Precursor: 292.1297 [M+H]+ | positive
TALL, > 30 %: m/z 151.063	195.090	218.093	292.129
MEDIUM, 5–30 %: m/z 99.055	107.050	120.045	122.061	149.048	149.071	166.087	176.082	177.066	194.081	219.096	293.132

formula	C14H17N3O4
smiles	CCOCC(=O)Nc1ccc(OCc2nc(C)no2)cc1
name	2-ethoxy-N-{4-[(3-methyl-1,2,4-oxadiazol-5-yl)methoxy]phenyl}acetamide
instrument	Bruker timsTOF Pro 2
collision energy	20 eV
ccs	173.6
